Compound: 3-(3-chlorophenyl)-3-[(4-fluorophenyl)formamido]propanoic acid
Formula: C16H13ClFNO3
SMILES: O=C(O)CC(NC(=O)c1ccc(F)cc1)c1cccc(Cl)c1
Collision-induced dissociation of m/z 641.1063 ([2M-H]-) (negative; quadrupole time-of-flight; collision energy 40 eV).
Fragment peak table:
320.050 (999, C16H12ClFNO3-), 138.035 (267), 181.006 (30, C9H6ClO2-)
